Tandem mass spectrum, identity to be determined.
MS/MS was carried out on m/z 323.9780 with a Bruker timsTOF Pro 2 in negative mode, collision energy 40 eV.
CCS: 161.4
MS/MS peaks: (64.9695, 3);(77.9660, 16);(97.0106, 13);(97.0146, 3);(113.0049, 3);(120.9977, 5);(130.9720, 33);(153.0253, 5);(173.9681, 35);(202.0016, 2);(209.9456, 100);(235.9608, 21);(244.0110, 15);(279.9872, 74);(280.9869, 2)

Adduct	[M-H]-
Formula	C10H12ClNO5S2
Smiles	Cc1cc(S(=O)(=O)N2CCOC(C(=O)O)C2)sc1Cl
